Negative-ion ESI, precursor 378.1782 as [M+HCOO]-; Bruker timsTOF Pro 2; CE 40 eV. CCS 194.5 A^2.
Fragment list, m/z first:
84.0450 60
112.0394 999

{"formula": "C16H23N5O3", "fragments": "112.0394 C5H6NO2-, 84.0450 C4H6NO-", "groups": "amide, lactam, pyrimidine", "smiles": "CNC(=O)C1CC(=O)N(C2CN(c3nccc(OC(C)C)n3)C2)C1", "name": "N-methyl-5-oxo-1-{1-[4-(propan-2-yloxy)pyrimidin-2-yl]azetidin-3-yl}pyrrolidine-3-carboxamide"}
